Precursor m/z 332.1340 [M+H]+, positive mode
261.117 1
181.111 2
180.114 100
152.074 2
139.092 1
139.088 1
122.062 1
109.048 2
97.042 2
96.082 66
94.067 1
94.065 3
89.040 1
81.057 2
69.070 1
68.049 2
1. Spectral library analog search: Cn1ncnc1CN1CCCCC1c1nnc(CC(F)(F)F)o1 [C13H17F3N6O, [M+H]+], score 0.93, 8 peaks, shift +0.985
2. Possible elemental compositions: C11H21F3N3O3P (-1.6 ppm), C13H16F3N5O2 (+3.4 ppm), C18H19ClFN3 (+4.7 ppm), C8H23ClN7O3P (-6.4 ppm), C8H19F2N7O3S (+8.8 ppm); 51 CHNOPSFCl formulas within 10 ppm
3. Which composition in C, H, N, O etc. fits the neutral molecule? C13H16F3N5O2
4. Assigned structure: Cc1nc(CN2CCCCC2c2nnc(CC(F)(F)F)o2)no1
5. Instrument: Bruker timsTOF Pro 2
6. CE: stepped 20/40/60 eV
7. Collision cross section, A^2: 171.3
